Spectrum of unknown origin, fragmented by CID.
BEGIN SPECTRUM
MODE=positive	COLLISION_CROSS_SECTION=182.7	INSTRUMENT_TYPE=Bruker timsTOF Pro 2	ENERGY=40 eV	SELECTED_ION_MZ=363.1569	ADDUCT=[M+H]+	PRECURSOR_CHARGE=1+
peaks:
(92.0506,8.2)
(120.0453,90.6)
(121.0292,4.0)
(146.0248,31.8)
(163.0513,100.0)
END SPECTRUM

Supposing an [M+H]+ ion, M works out to 363.1569 - 1.0073 = 362.1496 Da.
Formula: C19H18N6O2, +1.4 ppm, RDBE 14 (one of 89 candidates at 10 ppm).
Main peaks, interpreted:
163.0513 C8H7N2O2+, loss of C11H12N4
146.0248 C8H4NO2+, loss of C11H15N5
120.0453 C7H6NO+, loss of C12H13N5O
92.0506 C6H6N+, loss of C13H13N5O2
Structure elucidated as NC(=O)Nc1ccc(C(=O)N2CC(n3cc(-c4ccccc4)nn3)C2)cc1; its formula is C19H18N6O2.
